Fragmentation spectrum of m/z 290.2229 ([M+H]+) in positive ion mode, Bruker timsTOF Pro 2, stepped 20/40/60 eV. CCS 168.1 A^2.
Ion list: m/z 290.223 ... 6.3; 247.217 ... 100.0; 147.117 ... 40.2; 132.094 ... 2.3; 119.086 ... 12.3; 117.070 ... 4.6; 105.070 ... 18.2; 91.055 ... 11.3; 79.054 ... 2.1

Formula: C17H27N3O
Groups: tertiary amine, urea, benzene ring
Smiles: CC(C)c1ccc(CCN2CCCN(C(N)=O)CC2)cc1
